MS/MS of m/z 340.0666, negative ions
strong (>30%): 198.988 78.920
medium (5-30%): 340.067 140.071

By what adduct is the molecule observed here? [M-H]-
Composition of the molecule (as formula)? C14H20BrN3O2
Any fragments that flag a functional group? 78.920 = bromide
Output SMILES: Cc1ncc(NC(=O)NC2CCCCC2O)c(C)c1Br
What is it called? 3-(5-bromo-4,6-dimethylpyridin-3-yl)-1-[(1R,2R)-2-hydroxycyclohexyl]urea
MS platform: Bruker timsTOF Pro 2
Collision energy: 20/40/60 eV combined
Collision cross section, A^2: 175.2
